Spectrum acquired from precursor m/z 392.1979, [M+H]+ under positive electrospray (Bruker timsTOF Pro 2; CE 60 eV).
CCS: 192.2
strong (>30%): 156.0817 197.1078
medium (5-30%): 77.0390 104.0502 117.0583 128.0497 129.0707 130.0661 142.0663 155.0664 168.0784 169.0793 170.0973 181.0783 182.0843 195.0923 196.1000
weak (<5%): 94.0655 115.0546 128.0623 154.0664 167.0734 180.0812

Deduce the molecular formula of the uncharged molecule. C23H25N3O3. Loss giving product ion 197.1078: C10H13NO3. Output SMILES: COc1cccc(C(=O)N(C)C)c1OCc1nn(-c2ccccc2)c2c1CCC2.
